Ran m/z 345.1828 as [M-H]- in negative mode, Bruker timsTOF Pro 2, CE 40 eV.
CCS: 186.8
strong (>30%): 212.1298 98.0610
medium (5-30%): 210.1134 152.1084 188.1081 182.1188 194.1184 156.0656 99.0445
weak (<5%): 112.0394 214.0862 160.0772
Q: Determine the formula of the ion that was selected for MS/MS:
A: C19H25N2O4-
Q: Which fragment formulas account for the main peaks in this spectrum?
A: 212.1298 C11H18NO3-, 210.1134 C11H16NO3-, 188.1081 C12H14NO-, 152.1084 C9H14NO-, 98.0610 C5H8NO-
Q: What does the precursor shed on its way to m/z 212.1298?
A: C8H7NO
Q: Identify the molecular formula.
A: C19H26N2O4
Q: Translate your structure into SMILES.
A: O=C(NC1(CO)CCOCC1)C1CCC(=O)N(Cc2ccccc2)C1
